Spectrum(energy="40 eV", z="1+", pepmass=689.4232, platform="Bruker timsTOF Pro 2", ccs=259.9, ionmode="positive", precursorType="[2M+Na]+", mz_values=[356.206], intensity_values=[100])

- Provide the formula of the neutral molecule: C17H27N5O2
